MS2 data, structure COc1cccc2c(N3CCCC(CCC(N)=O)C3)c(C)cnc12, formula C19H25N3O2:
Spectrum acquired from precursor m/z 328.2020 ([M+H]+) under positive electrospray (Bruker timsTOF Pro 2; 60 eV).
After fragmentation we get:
mz_array <- c(213.1027, 201.1031, 187.0881, 174.0799, 159.0679, 131.0710, 130.0653)
intensity_array <- c(0.51, 0.54, 0.54, 0.57, 1.00, 0.68, 0.62)
ann <- c("C13H13N2O+", "C12H13N2O+", "C11H11N2O+", "C10H10N2O+", "C10H9NO+", NA, "C9H8N+")
Collision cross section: 174.7
